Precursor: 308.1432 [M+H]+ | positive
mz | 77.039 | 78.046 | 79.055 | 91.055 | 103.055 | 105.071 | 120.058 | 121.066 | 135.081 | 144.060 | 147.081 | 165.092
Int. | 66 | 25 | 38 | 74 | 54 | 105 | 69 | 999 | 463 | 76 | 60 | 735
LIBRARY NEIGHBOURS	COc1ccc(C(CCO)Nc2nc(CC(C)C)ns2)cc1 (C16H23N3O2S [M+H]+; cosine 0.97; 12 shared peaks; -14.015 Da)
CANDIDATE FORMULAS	C9H20F3N3O5 (+1.4 ppm), C15H21N3O2S (+1.5 ppm), C13H23FNO4P (+3.4 ppm), C12H19F6NO (-3.8 ppm), C7H17F4N7O2 (-6.7 ppm); 31 CHNOPSFCl formulas within 10 ppm
FORMULA	C15H21N3O2S
FRAGMENTS	165.092 C10H13O2+; 147.081 C10H11O+; 144.060 C5H10N3S+; 135.081 C9H11O+; 121.066 C8H9O+; 105.071 C8H9+; 91.055 C7H7+; 77.039 C6H5+
DIAGNOSTIC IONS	91.055 = benzyl/tropylium, 77.039 = phenyl
SMILES	COc1ccc(C(CCO)Nc2nc(C(C)C)ns2)cc1
INSTRUMENT	Bruker timsTOF Pro 2
COLLISION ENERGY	stepped 20/40/60 eV
CCS	171.0
